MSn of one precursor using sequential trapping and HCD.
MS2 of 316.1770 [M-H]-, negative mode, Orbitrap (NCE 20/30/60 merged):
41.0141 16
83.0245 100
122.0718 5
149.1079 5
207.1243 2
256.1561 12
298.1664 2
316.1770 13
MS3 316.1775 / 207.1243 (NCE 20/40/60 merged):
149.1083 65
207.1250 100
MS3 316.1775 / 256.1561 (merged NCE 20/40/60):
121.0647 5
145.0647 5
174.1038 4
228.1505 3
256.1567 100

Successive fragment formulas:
C16H22N5O2-, minus C2H4O2 gives C14H18N5-
What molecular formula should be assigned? C16H23N5O2
What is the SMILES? Cc1nc(C(C)(C)NC(=O)c2cc(C3CCCCC3)[nH]n2)no1
